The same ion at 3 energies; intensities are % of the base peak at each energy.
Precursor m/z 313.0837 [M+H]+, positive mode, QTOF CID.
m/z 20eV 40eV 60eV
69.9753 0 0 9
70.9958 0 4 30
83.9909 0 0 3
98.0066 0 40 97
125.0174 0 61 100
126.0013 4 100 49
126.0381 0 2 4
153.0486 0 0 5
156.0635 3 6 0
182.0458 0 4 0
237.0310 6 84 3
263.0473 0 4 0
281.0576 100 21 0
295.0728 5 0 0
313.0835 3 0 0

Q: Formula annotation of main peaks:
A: 281.0576 C10H12F3N2O2S+; 237.0310 C8H8F3N2OS+; 126.0013 C5H4NOS+
Q: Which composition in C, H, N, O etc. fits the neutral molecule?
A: C11H15F3N2O3S
Q: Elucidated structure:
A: COCCN(CC(O)C(F)(F)F)C(=O)c1cc(C)sn1
